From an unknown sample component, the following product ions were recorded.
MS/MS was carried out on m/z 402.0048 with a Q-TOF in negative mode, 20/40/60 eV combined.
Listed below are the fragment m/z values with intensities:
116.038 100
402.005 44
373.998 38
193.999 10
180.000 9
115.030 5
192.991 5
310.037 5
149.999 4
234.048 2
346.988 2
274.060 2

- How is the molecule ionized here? [M-H]-
- Formula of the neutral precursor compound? C14H9ClF3N5O2S
- Name: N-[4-chloro-3-(trifluoromethyl)phenyl]-3-(1H-1,2,3,4-tetrazol-1-yl)benzene-1-sulfonamide
- In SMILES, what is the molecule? c1cc(NS(=O)(=O)c2cccc(-n3cnnn3)c2)cc(C(F)(F)F)c1Cl
